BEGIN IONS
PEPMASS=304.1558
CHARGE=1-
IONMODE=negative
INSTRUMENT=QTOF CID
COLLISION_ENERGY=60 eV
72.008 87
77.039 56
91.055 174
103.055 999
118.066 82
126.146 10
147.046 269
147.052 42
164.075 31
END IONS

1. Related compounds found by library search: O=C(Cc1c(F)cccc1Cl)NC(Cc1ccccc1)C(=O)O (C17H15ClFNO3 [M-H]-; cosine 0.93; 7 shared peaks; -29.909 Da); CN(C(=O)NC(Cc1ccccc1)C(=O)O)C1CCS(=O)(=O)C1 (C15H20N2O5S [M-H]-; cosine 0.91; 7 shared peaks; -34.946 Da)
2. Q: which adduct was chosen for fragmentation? [M-H]-
3. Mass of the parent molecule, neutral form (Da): 305.1627
4. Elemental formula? C17H23NO4
5. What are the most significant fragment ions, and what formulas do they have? 147.046 C9H7O2-, 118.066 C8H8N-, 103.055 C8H7-, 91.055 C7H7-, 72.008 C2H2NO2-
6. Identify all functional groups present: carboxylic acid, amide, benzene ring
7. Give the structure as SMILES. CC1CCC(CCC(=O)NC(Cc2ccccc2)C(=O)O)O1
